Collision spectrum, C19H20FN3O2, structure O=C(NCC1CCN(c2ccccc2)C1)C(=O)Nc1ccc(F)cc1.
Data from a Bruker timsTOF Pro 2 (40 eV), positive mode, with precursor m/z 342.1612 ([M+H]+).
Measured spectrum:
mz = { 106.0658, 132.0813, 146.0970, 158.0971, 160.1127, 203.1186 };
intensity = { 431, 159, 129, 896, 488, 999 };
Ion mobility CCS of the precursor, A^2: 186.4
